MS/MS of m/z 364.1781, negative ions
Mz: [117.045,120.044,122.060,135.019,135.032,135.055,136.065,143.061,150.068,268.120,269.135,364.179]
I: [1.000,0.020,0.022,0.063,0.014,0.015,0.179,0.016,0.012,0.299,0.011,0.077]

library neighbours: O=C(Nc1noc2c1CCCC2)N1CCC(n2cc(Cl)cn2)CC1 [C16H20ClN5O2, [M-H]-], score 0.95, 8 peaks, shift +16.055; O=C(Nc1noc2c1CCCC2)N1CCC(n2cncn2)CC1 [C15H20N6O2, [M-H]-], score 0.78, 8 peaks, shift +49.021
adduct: [M-H]-
candidate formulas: C20H23N5O2 (+0.6 ppm), C18H28N3O3P (-4.0 ppm), C19H27NO6 (+4.2 ppm), C17H27N5O2S (-8.7 ppm), C10H26F3N7O2S (+9.0 ppm); 40 CHNOPSFCl formulas within 10 ppm
formula: C20H23N5O2
fragments: 268.120 C14H14N5O-, 135.019 C6H3N2O2-, 117.045 C7H5N2-
groups: urea; benzene ring; piperidine; pyrazole
smiles: O=C(Nc1noc2c1CCCC2)N1CCC(n2ncc3ccccc32)CC1
instrument: Bruker timsTOF Pro 2
collision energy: 40 eV
ccs: 195.3
